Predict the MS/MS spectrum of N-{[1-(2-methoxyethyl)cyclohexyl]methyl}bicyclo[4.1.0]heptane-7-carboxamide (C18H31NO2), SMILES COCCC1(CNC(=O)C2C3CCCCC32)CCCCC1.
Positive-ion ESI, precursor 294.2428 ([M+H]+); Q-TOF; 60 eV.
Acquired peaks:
strong (>30%): 77.0388 [C6H5+] 79.0548 [C6H7+] 81.0342 [C5H5O+] 81.0701 [C6H9+] 93.0705 [C7H9+] 95.0859 [C7H11+] 123.0814 [C8H11O+]
medium (5-30%): 67.0547 [C5H7+] 91.0546 [C7H7+] 105.0699 [C8H9+] 140.1445 [C9H18N+]
weak (<5%): 103.0548 [C8H7+]
CCS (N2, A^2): 178.3
